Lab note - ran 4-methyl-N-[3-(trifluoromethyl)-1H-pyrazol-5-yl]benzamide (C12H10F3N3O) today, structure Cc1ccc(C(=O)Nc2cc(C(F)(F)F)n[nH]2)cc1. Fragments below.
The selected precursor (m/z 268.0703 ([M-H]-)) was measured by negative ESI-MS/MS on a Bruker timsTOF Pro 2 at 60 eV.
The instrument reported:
176.007	741 <C5HF3N3O->;
159.057	118;
149.020	54;
127.995	67;
120.007	54 <C4HF3N->;
100.000	999 <C4F2N->;
92.994	71;
81.001	75
